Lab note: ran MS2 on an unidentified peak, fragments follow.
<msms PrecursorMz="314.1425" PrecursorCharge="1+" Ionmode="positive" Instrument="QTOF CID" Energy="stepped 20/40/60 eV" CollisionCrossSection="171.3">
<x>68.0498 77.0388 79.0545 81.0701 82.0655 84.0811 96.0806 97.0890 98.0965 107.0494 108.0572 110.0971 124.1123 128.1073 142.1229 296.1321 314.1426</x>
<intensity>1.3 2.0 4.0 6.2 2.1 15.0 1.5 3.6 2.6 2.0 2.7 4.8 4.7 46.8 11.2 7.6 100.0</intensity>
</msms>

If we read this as [M+H]+, the neutral should be 314.1425 - 1.0073 = 313.1352 Da.
33 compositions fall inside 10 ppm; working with C15H23NO4S (+1.4 ppm; RDBE 5).
Annotated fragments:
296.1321 C15H22NO3S+, loss of water (H2O)
142.1229 C8H16NO+, loss of C7H8O3S
128.1073 C7H14NO+, loss of C8H10O3S
124.1123 C8H14N+, loss of C7H10O4S
110.0971 C7H12N+, loss of C8H12O4S
97.0890 C6H11N+, loss of C9H13O4S
84.0811 C5H10N+, loss of C10H14O4S; tetrahydropyridinium (piperidine type)
81.0701 C6H9+, loss of C9H15NO4S
79.0545 C6H7+, loss of C9H17NO4S
Suggested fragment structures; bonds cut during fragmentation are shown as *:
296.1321 *CC1CCCCN1CCS(=O)(=O)c1cccc(OC)c1
142.1229 *CCN1CCCCC1CO
128.1073 *CN1CCCCC1CO
124.1123 *CCN1CCCCC1C*
Confirmed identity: {1-[2-(3-methoxybenzenesulfonyl)ethyl]piperidin-2-yl}methanol, C15H23NO4S, COc1cccc(S(=O)(=O)CCN2CCCCC2CO)c1
